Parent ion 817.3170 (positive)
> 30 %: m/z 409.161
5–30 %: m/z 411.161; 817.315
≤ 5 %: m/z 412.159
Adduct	[2M+H]+
Neutral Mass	408.1541
Formula	C20H28N2O3S2
Fragments	409.161 C20H29N2O3S2+
Instrument	Bruker timsTOF Pro 2
Collision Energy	20 eV
Ccs	285.5
